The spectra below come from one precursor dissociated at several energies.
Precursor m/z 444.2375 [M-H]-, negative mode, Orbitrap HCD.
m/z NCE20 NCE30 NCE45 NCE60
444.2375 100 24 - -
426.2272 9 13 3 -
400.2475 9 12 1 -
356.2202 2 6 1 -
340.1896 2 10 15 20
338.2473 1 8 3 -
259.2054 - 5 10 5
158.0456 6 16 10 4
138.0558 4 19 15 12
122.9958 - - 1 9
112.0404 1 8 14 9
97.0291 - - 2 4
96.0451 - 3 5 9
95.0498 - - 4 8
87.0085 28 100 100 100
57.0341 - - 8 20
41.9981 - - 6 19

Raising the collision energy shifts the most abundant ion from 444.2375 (C25H34NO6-) to 87.0085 (C3H3O3-).
{"formula": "C25H35NO6", "class": "Sesquiterpenoids", "smiles": "CC=C(C)C1C=CC2CC(C)CC(C)C2C1C(O)=C1C(=O)NC(CC(C)(O)C(=O)O)C1=O"}
